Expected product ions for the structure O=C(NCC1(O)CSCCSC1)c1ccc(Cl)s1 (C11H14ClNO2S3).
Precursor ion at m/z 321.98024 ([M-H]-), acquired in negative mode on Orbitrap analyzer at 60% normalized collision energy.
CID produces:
41.99806 (940, CNO-), 46.99560 (42, CH3S-), 58.99556 (577, C2H3S-), 70.02934 (50, C3H4NO-), 80.97990 (595, C4HS-), 96.00861 (87), 98.02425 (235, C4H4NO2-), 116.95660 (999, C4H2ClS-), 126.00139 (75, C5H4NOS-), 134.00630 (35, C7H4NS-), 138.00131 (113, C6H4NOS-), 162.00130 (48, C8H4NOS-), 197.97798 (49, C8H5ClNOS-), 213.97295 (20, C8H5ClNO2S-)
